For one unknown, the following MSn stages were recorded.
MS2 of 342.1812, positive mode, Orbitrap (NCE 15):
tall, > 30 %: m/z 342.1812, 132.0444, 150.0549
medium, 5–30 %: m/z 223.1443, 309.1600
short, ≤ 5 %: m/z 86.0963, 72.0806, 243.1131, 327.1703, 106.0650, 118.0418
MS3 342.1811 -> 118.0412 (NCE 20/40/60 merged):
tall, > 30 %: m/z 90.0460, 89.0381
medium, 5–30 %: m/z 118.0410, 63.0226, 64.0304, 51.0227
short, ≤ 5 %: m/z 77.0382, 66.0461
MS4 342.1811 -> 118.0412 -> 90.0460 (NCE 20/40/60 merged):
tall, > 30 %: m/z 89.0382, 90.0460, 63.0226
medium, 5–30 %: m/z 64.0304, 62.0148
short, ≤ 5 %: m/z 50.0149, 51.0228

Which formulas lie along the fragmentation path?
C19H24N3O3+ -(C11H18N3O2)-> C8H6O+ -(CO)-> C7H6+
Adduct: [M+H]+
Formula: C19H23N3O3
Class: Benzene and substituted derivatives / N-phenylureas
Smiles: CCCCN(Cc1ccc(C(=O)NO)cc1)C(=O)Nc1ccccc1
Name: Nexturastat A
